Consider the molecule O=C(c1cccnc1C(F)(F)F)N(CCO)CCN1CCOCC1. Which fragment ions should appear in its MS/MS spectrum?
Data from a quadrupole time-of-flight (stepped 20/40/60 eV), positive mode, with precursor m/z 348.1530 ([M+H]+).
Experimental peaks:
major (> 30 %): 261.0855	348.1536. moderate (5–30 %): 131.0244	146.0216	151.0306	174.0165	177.0462	217.0587. minor (≤ 5 %): 103.0296	197.0525	218.0535.
Ion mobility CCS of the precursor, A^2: 170.4
